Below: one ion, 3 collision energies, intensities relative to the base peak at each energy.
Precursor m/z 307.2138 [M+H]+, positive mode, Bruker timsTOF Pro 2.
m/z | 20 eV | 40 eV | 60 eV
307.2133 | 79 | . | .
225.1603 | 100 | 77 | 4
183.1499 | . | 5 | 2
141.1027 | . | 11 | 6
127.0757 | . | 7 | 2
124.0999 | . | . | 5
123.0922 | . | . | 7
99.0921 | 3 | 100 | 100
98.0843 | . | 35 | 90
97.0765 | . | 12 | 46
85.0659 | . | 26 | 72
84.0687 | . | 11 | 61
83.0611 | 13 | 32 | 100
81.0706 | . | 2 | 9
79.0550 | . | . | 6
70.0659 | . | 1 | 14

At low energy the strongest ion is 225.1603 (C12H21N2O2+), but at high energy 83.0611 (C4H7N2+) outgrows it.
What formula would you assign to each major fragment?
225.1603 C12H21N2O2+, 141.1027 C7H13N2O+, 99.0921 C5H11N2+, 98.0843 C5H10N2+, 97.0765 C5H9N2+, 85.0659 C5H9O+, 84.0687 C4H8N2+, 83.0611 C4H7N2+
Formula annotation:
C16H26N4O2
Putative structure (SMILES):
CN1CCN(C(=O)CC2CCCCO2)CC1c1nccn1C
